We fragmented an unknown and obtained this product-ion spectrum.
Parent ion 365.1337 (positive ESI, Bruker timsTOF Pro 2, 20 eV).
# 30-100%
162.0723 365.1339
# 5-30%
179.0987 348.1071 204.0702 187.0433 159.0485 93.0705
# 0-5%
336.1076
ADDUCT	[M+H]+
NEUTRAL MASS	364.1257
PRECURSOR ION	C18H22FN2O3S+
FRAGMENTS	348.1071 C18H19FNO3S+; 204.0702 C8H14NO3S+; 187.0433 C8H11O3S+; 179.0987 C10H12FN2+; 162.0723 C10H9FN+
NEUTRAL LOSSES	H3N (ammonia) to 348.1071
FORMULA	C18H21FN2O3S
RDBE	9
GROUPS	amide; benzene ring; indole; aryl fluoride
SMILES	O=C(NCCc1c[nH]c2cc(F)ccc12)C1CC12CCS(=O)(=O)CC2
NAME	N-[2-(6-fluoro-1H-indol-3-yl)ethyl]-6,6-dioxo-6lambda6-thiaspiro[2.5]octane-1-carboxamide
